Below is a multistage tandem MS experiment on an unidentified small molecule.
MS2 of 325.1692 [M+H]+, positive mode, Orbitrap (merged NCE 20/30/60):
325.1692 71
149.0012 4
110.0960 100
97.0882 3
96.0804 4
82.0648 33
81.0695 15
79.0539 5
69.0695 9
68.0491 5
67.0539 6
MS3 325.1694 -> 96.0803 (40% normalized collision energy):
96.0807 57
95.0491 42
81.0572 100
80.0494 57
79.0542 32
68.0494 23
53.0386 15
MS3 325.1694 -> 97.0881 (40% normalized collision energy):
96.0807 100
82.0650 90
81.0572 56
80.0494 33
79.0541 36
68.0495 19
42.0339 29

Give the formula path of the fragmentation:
C15H25N4O2S+ -(C9H15N3O2S)-> C6H10N+
C15H25N4O2S+ -(C9H14N3O2S)-> C6H11N+
formula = C15H24N4O2S
smiles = O=S(=O)(NC1CCNC12CCC2)c1ccnn1CC1CCC1
